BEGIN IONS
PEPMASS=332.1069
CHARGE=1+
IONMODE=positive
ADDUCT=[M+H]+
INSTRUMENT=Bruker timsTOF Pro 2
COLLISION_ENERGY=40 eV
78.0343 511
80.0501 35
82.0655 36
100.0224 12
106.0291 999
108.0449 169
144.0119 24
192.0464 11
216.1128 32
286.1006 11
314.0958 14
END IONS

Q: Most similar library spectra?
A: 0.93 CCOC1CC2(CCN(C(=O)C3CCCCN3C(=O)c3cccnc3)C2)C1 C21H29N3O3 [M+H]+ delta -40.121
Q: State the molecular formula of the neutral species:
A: C16H17N3O3S
Q: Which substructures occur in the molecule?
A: carboxylic acid, amide, pyridine, piperidine, thiazole
Q: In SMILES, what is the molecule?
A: Cc1nc(C2CCN(C(=O)c3cccnc3)CC2)sc1C(=O)O
